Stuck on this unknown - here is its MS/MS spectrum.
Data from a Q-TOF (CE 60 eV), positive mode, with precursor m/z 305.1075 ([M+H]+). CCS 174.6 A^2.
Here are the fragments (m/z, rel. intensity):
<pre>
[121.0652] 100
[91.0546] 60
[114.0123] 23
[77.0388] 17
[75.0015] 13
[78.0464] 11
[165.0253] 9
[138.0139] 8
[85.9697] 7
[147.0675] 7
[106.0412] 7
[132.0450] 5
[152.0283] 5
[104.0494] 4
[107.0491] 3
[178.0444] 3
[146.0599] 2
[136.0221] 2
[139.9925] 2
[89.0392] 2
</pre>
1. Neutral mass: 304.0994
2. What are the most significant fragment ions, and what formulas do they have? 121.0652 C8H9O+; 114.0123 C3H4N3S+; 107.0491 C7H7O+; 91.0546 C7H7+; 78.0464 C6H6+; 77.0388 C6H5+
3. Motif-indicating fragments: 91.0546 = benzyl/tropylium, 77.0388 = phenyl
4. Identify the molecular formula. C14H16N4O2S
5. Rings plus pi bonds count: 9
6. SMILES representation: C=CCNC(=O)Nc1nnc(Cc2cccc(OC)c2)s1
